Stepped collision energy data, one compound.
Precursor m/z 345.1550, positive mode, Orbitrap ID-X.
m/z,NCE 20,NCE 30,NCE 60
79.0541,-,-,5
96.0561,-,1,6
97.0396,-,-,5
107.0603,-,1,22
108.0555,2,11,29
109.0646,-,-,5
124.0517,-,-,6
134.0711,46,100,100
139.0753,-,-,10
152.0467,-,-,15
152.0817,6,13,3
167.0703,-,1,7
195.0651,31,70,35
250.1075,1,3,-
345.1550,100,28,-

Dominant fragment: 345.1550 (C17H21N4O4+) at low energy, 134.0711 (C7H8N3+) at high energy.
Question: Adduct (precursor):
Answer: [M+H]+
Question: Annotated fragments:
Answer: 195.0651 C10H11O4+; 152.0467 C8H8O3+; 134.0711 C7H8N3+; 108.0555 C5H6N3+; 107.0603 C6H7N2+
Question: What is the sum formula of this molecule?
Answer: C17H20N4O4
Question: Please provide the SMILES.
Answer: COc1cc(C(=O)NC2CN(c3cnccn3)C2)cc(OC)c1OC
